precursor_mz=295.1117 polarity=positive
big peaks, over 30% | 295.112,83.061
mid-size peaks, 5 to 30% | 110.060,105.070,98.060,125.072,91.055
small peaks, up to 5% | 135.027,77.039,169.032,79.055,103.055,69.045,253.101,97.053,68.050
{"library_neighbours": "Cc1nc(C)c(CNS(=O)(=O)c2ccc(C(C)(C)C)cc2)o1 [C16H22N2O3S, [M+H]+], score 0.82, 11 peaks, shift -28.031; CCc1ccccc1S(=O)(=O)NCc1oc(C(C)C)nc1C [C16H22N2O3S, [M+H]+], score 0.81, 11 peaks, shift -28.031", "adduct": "[M+H]+", "candidate_formulas": "C14H18N2O3S (+2.1 ppm), C13H20ClFO4 (+3.4 ppm), C16H19ClO3 (+7.3 ppm); 37 CHNOPSFCl formulas within 10 ppm", "formula": "C14H18N2O3S", "precursor_ion": "C14H19N2O3S+", "fragments": "125.072 C6H9N2O+; 110.060 C6H8NO+; 105.070 C8H9+; 98.060 C5H8NO+; 83.061 C4H7N2+", "diagnostic_ions": "91.055 = benzyl/tropylium, 77.039 = phenyl", "rdbe": "7", "smiles": "CCc1ccccc1S(=O)(=O)NCc1oc(C)nc1C", "instrument": "Bruker timsTOF Pro 2", "collision_energy": "20/40/60 eV combined", "ccs": "167.8"}
